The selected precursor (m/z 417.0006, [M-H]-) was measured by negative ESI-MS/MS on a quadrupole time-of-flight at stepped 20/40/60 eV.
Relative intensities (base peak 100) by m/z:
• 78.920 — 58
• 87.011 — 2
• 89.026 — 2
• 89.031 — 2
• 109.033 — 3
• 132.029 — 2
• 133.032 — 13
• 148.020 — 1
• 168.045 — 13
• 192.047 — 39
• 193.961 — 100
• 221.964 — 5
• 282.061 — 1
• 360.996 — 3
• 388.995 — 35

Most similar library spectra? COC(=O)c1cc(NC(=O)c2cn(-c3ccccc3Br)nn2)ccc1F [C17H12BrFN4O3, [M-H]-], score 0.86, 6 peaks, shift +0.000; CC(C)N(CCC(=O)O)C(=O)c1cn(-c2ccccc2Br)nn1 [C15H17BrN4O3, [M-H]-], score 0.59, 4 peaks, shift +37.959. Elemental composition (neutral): C17H12BrFN4O3. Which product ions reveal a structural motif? 78.920 = bromide. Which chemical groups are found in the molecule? ester, amide, methoxy, benzene ring, aryl fluoride, aryl bromide. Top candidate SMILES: COC(=O)c1cc(NC(=O)c2cn(-c3cccc(Br)c3)nn2)ccc1F.
